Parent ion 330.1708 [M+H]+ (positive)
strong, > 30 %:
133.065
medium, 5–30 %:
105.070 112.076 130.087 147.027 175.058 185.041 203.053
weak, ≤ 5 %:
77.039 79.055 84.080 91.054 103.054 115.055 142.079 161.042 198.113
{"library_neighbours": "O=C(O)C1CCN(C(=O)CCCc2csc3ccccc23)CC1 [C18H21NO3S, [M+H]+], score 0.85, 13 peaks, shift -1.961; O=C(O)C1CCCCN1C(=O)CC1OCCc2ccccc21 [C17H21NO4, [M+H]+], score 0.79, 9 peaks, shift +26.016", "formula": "C19H23NO4", "fragments": "198.113 C10H16NO3+, 133.065 C9H9O+, 130.087 C6H12NO2+, 115.055 C9H7+, 112.076 C6H10NO+, 105.070 C8H9+, 91.054 C7H7+, 84.080 C5H10N+", "diagnostic_ions": "91.054 = benzyl/tropylium, 77.039 = phenyl", "smiles": "O=C(O)C1CC2CCCCC2N1C(=O)C1OCCc2ccccc21", "instrument": "Bruker timsTOF Pro 2", "collision_energy": "40 eV", "ccs": "174.8"}
